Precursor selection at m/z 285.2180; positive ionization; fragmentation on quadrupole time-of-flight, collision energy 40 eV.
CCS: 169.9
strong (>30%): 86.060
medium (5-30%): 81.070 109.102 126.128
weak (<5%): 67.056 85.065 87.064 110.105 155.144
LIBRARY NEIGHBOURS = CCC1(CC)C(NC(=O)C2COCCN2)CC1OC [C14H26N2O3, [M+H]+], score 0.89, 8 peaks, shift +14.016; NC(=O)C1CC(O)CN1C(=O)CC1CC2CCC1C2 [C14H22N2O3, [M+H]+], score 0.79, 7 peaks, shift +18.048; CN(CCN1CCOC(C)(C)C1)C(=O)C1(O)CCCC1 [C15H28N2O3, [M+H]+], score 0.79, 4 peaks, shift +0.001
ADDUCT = [M+H]+
CANDIDATE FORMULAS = C15H28N2O3 (+2.6 ppm), C13H25FN6 (-6.2 ppm), C15H28F4 (-7.0 ppm); 4 CHNOPSFCl formulas within 10 ppm
FORMULA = C15H28N2O3
SMILES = CCOC1CC(NC(=O)C2COCCN2)C1(CC)CC
